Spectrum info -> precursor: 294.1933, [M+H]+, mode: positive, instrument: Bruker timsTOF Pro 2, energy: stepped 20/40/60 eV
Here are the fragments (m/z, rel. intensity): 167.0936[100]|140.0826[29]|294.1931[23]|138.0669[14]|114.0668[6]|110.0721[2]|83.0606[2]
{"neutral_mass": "293.1852", "precursor_ion": "C14H24N5O2+", "fragments": "167.0936 C7H11N4O+, 140.0826 C6H10N3O+, 138.0669 C6H8N3O+, 114.0668 C4H8N3O+", "formula": "C14H23N5O2", "rdbe": "6", "groups": "amide; tertiary amine; piperidine", "smiles": "CC1CCCCN1C(=O)CN1CCn2c(nn(C)c2=O)C1"}
